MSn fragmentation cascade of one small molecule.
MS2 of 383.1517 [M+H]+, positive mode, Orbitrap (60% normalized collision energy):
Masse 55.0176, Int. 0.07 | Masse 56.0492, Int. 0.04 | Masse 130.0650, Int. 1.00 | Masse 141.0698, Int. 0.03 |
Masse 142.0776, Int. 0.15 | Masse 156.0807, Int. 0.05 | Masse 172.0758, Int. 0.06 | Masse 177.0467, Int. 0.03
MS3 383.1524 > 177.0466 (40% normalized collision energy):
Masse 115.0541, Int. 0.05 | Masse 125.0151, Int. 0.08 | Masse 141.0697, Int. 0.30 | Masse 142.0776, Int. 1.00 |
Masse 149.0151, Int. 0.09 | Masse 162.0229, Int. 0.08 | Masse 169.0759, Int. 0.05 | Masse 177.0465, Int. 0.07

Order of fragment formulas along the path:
C22H24ClN2O2+ -(C11H14N2O2)-> C11H10Cl+
- What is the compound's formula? C22H23ClN2O2
- Record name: 1-[4-(4-chlorophenyl)-4-hydroxypiperidin-1-yl]-3-(1H-indol-3-yl)propan-1-one
- Annotated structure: O=C(CCc1c[nH]c2ccccc12)N1CCC(O)(c2ccc(Cl)cc2)CC1
